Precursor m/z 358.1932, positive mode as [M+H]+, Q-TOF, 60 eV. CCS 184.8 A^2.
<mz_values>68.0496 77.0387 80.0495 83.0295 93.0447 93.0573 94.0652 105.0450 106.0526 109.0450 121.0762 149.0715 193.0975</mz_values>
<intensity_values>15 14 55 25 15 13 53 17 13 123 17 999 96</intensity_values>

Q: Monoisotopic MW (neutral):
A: 357.1853
Q: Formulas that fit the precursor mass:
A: C20H24FN3O2 (+1.9 ppm), C15H33ClNO4P (+6.6 ppm), C18H23F4N3 (+8.7 ppm), C17H25F6N (-8.9 ppm), C25H24FN (-9.4 ppm); 48 CHNOPSFCl formulas within 10 ppm
Q: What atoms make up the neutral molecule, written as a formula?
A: C20H24FN3O2
Q: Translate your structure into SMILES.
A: CC1Cc2c(C(=O)N(Cc3cccc(F)c3)C3CC3)nn(C)c2C(C)O1
